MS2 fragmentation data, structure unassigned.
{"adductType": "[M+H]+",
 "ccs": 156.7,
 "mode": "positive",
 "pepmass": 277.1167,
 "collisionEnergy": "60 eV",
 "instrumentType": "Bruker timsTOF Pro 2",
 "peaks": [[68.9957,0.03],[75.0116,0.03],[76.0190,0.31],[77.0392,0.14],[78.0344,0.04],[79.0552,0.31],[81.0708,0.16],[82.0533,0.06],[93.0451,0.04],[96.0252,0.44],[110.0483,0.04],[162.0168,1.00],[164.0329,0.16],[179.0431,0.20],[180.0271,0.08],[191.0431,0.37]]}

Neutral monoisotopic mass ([M+H]+): 277.1167 - 1.0073 = 276.1094 Da
22 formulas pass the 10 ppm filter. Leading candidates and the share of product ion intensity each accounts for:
C12H15F3N2O2 +3.1 ppm, 100%
C10H12N8O2 +4.0 ppm, 87%
C14H16N2O4 -5.7 ppm, 87%
C15H14F2N2O +7.3 ppm, 94%
The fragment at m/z 164.0329 argues against C15H14F2N2O, since only C12H15F3N2O2 gives a fit, namely C6H5F3NO+.
best_formula=C12H15F3N2O2 ppm_error=+3.1 rdbe=5
Formulas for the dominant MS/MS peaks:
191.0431 C7H6F3N2O+, loss of C5H10O
179.0431 C6H6F3N2O+, loss of C6H10O
164.0329 C6H5F3NO+, loss of C6H11NO
162.0168 C6H3F3NO+, loss of C6H13NO
93.0451 C5H5N2+, loss of C7H11F3O2
82.0533 C4H6N2+, loss of C8H10F3O2
81.0708 C6H9+, loss of C6H7F3N2O2
Here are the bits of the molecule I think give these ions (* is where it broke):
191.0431 *CNc1ccc(OC(F)(F)F)cn1
179.0431 *Nc1ccc(OC(F)(F)F)cn1
164.0329 *c1ccc(OC(F)(F)F)cn1
162.0168 *c1ccc(OC(F)(F)F)cn1
Hence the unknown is OC1CCC(CNc2ccc(OC(F)(F)F)cn2)C1, corresponding to C12H15F3N2O2.
